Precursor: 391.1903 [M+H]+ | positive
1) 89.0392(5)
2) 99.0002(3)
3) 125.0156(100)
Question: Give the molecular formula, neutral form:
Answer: C20H27ClN4O2
Question: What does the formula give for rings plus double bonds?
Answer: 9
Question: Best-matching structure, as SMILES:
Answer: CC(=O)N1CCC2C(C1)NC(=O)N2C1CCN(Cc2ccc(Cl)cc2)CC1
Question: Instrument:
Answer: Bruker timsTOF Pro 2
Question: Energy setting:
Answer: 60 eV
Question: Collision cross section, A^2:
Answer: 188.0
